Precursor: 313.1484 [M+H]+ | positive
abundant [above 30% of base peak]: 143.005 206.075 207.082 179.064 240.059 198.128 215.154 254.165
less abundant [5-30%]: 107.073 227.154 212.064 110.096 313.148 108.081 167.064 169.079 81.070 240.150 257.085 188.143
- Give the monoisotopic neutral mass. 312.1409
- Candidate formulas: C17H20N4S (+0.8 ppm), C13H25FO5S (+1.4 ppm), C13H23ClF2N2O2 (-1.6 ppm), C9H24N6O2S2 (+2.9 ppm), C14H27ClFO2P (-3.2 ppm); 15 CHNOPSFCl formulas within 5 ppm
- Which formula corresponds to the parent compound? C17H20N4S
- SMILES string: C1CCCCC12C(Nc1cccc(C)c1)=NC(=S)N2CC#N
- MS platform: Orbitrap ID-X
- Collision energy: NCE 45%
